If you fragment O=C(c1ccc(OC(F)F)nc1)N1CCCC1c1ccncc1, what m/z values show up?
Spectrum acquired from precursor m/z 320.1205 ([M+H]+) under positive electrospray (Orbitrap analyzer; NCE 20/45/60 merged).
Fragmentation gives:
High [> 30 %] | 122.0235 [C6H4NO2+]	320.1207 [C16H16F2N3O2+]	80.0493 [C5H6N+]	172.0206 [C7H4F2NO2+]	132.0807 [C9H10N+]	175.0867 [C10H11N2O+]
Mid [5–30 %] | 130.0651 [C9H8N+]	270.1241 [C15H16N3O2+]	94.0650 [C6H8N+]	147.0916 [C9H11N2+]	148.0995 [C9H12N2+]
Low [≤ 5 %] | 70.0650 [C4H8N+]	117.0572 [C8H7N+]	292.0899 [C14H12F2N3O2+]	224.0822 [C13H10N3O+]	142.0299
